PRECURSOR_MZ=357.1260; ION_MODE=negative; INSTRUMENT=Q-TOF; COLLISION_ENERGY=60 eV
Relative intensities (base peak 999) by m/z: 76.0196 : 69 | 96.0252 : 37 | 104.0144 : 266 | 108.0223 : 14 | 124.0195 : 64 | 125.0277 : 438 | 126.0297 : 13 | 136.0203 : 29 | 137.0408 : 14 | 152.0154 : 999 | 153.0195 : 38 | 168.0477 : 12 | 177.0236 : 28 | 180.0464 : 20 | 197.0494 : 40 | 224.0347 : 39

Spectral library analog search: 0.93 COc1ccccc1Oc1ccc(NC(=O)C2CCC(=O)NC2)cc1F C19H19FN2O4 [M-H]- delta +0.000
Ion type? [M-H]-
Candidate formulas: C19H19FN2O4 (+1.1 ppm), C17H24F2N2S2 (-4.5 ppm), C19H22N2O3S (-5.1 ppm), C13H28FN2O2PS2 (+5.3 ppm), C9H21Cl2FN10 (+5.9 ppm); 93 CHNOPSFCl formulas within 10 ppm
Molecular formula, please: C19H19FN2O4
Which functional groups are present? amide; lactam; methoxy; benzene ring; aryl fluoride
Best-matching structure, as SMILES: COc1ccccc1Oc1ccc(NC(=O)C2CCNC(=O)C2)cc1F
